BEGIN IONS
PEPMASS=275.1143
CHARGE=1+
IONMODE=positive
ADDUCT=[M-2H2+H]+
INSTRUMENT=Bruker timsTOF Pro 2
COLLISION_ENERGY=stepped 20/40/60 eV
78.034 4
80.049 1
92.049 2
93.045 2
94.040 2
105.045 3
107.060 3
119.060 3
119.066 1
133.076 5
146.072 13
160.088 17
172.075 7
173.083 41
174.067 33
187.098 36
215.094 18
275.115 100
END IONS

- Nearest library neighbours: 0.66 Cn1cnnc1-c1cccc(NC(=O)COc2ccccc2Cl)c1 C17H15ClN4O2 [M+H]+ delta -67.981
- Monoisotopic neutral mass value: 278.1379
- Possible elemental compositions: C13H18N4O3 (+1.6 ppm), C11H20F2N4S (+2.3 ppm), C10H19FN4O4 (-2.6 ppm); 12 CHNOPSFCl formulas within 10 ppm
- Proposed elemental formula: C13H18N4O3
- Major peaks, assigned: 187.098 C10H11N4+; 174.067 C9H8N3O+; 173.083 C9H9N4+
- Which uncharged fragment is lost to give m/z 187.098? C3H4O3
- Elucidated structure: COc1ncc(C)cc1NC(=O)N1CCNC(=O)C1C
